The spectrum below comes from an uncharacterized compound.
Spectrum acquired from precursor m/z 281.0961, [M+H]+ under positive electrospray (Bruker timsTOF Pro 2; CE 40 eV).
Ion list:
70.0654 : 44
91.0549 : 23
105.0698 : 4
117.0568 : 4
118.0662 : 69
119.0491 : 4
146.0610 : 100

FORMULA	C13H16N2O3S
SMILES	O=C1NCCc2ccc(S(=O)(=O)N3CCCC3)cc21
